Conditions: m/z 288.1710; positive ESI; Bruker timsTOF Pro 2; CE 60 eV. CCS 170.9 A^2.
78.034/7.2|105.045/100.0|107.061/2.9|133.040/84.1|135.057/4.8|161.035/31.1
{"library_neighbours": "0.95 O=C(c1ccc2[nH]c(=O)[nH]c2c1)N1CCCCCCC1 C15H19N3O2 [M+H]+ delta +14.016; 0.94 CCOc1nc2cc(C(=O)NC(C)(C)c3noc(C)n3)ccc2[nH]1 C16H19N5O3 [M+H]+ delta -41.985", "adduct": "[M+H]+", "neutral_mass": "287.1634", "candidate_formulas": "C9H21N9S (-1.2 ppm), C16H21N3O2 (+1.2 ppm), C11H21F4N3O (+5.7 ppm); 14 CHNOPSFCl formulas within 10 ppm", "formula": "C16H21N3O2", "groups": "amide; benzene ring; piperidine; imidazole", "smiles": "CCC1CCC(C)N(C(=O)c2ccc3[nH]c(=O)[nH]c3c2)C1", "name": "rac-5-[(2R,5S)-5-ethyl-2-methylpiperidine-1-carbonyl]-2,3-dihydro-1H-1,3-benzodiazol-2-one"}
